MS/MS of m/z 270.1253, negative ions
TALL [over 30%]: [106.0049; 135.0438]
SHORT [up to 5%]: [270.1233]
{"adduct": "[M-H]-", "formula": "C15H17N3O2", "smiles": "CCc1nc(C#N)c(NCCc2ccc(OC)cc2)o1", "instrument": "Bruker timsTOF Pro 2", "collision_energy": "20/40/60 eV combined", "ccs": "171.7"}
